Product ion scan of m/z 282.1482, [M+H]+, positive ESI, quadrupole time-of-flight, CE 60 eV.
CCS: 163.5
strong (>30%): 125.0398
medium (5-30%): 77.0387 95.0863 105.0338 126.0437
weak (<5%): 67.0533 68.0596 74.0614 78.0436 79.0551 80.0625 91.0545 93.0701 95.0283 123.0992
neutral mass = 281.1427
precursor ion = C15H21FNO3+
fragments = 125.0398 C7H6FO+; 105.0338 C7H5O+; 95.0863 C7H11+; 77.0387 C6H5+; 67.0533 C5H7+
diagnostic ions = 91.0545 = benzyl/tropylium, 77.0387 = phenyl
formula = C15H20FNO3
rdbe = 6
groups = amide; phenol; benzene ring; aryl fluoride
smiles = O1CCC(NC(=O)Cc2ccc(O)c(F)c2)CC1(C)C
